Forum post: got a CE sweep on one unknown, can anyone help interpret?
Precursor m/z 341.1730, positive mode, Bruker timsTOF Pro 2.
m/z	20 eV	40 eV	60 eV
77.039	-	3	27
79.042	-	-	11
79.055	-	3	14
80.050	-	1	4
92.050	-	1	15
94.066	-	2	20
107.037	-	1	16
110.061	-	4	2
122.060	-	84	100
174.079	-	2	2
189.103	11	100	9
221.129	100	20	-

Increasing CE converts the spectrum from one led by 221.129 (C12H17N2O2+) to one led by 122.060 (C7H8NO+).
What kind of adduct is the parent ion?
[M+H]+
Which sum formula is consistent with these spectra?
C17H20N6O2
2D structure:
COc1cccc(CN2CC(OC)CC2c2nnc3cnccn23)n1
